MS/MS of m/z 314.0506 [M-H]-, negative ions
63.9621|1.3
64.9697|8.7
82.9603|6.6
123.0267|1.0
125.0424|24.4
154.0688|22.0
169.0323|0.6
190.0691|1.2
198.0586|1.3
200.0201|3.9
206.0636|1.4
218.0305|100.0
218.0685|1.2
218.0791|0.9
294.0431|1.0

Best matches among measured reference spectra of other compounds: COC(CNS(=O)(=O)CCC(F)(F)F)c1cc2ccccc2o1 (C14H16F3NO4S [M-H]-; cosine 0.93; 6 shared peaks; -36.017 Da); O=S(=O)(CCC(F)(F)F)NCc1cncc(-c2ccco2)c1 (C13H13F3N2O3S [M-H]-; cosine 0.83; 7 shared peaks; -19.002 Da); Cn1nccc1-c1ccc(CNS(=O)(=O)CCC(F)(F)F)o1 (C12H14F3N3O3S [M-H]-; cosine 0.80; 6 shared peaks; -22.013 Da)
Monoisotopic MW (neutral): 315.0575
Formula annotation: C11H16F3NO2S2
Structure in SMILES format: CC(C)(CNS(=O)(=O)CCC(F)(F)F)c1ccsc1
Instrument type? Orbitrap ID-X
Which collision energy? 30% (normalized)
